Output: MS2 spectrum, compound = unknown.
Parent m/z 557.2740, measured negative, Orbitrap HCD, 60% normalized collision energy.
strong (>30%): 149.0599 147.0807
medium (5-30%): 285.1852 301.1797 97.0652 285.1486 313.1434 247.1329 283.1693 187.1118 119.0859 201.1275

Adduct [M+HCOO]- -> M = 557.2740 - 44.9982 = 512.2758 Da
The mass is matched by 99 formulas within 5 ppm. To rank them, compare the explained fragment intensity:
C29H43F3S2 -0.1 ppm, 100%
C27H40N6S2 +0.4 ppm, 100%
C30H40O7 -3.1 ppm, 100%
Result: C30H40O7 (-3.1 ppm, RDBE 11). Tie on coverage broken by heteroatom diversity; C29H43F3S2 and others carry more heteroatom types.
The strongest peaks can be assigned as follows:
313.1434 C19H21O4-, loss of C12H20O5
301.1797 C19H25O3-, loss of C12H16O6
285.1852 C19H25O2-, loss of C12H16O7
285.1486 C18H21O3-, loss of C13H20O6
283.1693 C19H23O2-, loss of C12H18O7
247.1329 C15H19O3-, loss of C16H22O6
149.0599 C9H9O2-, loss of C22H32O7
147.0807 C10H11O-, loss of C21H30O8
97.0652 C6H9O-, loss of C25H32O8
Which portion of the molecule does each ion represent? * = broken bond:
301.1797 *C1(C)CC(=O)C2=C(C(O)CC3C(C)(C)C(=O)CCC23C)C1(*)C
247.1329 *CC(=O)C1=C(*)C(O)CC2C(C)(C)C(=O)CCC12C
97.0652 *CCC(=O)C(*)(C)C
The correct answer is Ganoderenic Acid D, C30H40O7, SMILES C1CC(=O)C(C)(C)C2CC(O)C3=C(C(=O)CC4(C)C(C(C)=CC(=O)CC(C)C(=O)O)CC(=O)C34C)C12C.
Natural-product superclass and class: Terpenoids / Triterpenoids / Lanostane, Tirucallane and Euphane triterpenoids
